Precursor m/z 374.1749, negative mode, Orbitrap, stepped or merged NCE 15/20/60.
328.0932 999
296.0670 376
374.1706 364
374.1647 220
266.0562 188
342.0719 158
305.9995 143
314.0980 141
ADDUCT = [M+Cl]-
NEUTRAL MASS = 339.2059
FORMULA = C19H25N5O
RDBE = 10
